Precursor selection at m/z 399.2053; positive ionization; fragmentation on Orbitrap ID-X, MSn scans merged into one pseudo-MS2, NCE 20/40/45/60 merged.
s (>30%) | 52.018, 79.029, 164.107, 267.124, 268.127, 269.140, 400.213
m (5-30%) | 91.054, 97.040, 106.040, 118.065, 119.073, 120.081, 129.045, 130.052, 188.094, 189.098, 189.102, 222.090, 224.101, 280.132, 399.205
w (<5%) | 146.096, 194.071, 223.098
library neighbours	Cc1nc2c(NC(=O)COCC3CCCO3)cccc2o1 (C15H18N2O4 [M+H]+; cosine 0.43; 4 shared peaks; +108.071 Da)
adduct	[M]+
formula	C24H25N5O
fragments	280.132 C16H16N4O+, 267.124 C15H15N4O+, 164.107 C10H14NO+, 120.081 C8H10N+, 52.018 C3H2N+
smiles	Cc1cc(C)cc(Nc2c(-c3ccc(N4CCOCC4)cc3)nc3cnccn23)c1
name	N-(3,5-DIMETHYLPHENYL)-2-[4-(MORPHOLIN-4-YL)PHENYL]IMIDAZO[1,2-A]PYRAZIN-3-AMINE
